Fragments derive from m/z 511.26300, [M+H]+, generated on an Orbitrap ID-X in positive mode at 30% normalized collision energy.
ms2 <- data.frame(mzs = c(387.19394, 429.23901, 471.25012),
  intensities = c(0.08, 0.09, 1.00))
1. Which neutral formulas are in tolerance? C27H32F2N6O2 (+0.5 ppm), C28H40ClFO5 (+1.8 ppm), C15H36F2N8O9 (-3.2 ppm); 125 CHNOPSFCl formulas within 5 ppm
2. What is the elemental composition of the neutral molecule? C27H32F2N6O2
3. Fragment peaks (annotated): 471.25012 C27H31N6O2+; 429.23901 C25H29N6O+
4. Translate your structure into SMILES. CC(=O)N1CCc2c(c(N3CCCc4cc(-c5cnn(C)c5)c(C(F)F)cc43)nn2C2CCOCC2)C1
